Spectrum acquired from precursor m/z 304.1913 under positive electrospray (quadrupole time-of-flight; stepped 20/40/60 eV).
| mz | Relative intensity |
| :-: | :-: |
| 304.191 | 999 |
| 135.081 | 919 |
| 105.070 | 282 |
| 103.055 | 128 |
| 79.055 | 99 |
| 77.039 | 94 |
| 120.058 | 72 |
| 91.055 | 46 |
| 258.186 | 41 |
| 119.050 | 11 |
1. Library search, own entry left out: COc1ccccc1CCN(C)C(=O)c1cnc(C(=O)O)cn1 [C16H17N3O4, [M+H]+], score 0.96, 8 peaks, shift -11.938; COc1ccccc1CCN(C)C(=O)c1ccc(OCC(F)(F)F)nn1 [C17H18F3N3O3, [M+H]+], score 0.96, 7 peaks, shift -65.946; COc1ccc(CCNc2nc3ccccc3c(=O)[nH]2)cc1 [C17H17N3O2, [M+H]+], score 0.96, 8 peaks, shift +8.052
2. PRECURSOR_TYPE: [M+H]+
3. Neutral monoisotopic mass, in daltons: 303.1834
4. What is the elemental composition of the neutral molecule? C18H25NO3
5. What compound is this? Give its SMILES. COc1ccc(CCN2C(C(=O)O)CC3CCCCC32)cc1
